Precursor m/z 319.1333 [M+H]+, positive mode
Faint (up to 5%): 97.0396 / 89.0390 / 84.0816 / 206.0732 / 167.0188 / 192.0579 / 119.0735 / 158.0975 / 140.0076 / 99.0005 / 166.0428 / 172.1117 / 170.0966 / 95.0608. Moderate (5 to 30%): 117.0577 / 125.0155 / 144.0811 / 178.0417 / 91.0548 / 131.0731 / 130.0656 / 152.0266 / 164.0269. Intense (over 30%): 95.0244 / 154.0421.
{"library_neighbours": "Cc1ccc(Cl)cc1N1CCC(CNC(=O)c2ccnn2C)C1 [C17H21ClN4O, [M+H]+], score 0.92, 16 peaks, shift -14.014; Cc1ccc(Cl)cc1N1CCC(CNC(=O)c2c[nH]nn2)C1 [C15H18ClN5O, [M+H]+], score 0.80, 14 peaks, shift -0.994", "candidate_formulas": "C16H19ClN4O (+4.0 ppm), C11H24FO7P (+5.2 ppm), C14H23FN2OS2 (+7.7 ppm); 54 CHNOPSFCl formulas within 10 ppm", "formula": "C16H19ClN4O", "fragments": "154.0421 C8H9ClN+, 144.0811 C10H10N+, 125.0155 C7H6Cl+, 117.0577 C8H7N+, 95.0244 C4H3N2O+", "smiles": "Cc1ccc(Cl)cc1N1CCC(CNC(=O)c2cc[nH]n2)C1", "name": "N-{[1-(5-chloro-2-methylphenyl)pyrrolidin-3-yl]methyl}-1H-pyrazole-3-carboxamide", "instrument": "Bruker timsTOF Pro 2", "collision_energy": "60 eV"}
